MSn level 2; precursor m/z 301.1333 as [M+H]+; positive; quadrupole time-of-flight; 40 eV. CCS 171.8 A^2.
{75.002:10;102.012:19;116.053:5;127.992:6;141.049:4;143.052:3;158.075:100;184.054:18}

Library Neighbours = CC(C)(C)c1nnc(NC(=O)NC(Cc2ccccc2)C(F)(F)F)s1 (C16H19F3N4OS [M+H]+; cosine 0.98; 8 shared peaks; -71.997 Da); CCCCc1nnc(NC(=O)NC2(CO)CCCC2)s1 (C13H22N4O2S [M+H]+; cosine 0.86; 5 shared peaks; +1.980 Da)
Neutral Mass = 300.1256
Formula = C12H20N4O3S
Fragments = 184.054 C7H10N3OS+; 158.075 C6H12N3S+; 141.049 C6H9N2S+; 127.992 C3H2N3OS+; 102.012 C2H4N3S+
Smiles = CC(C)(C)c1nnc(NC(=O)NC2(CO)CCOC2)s1
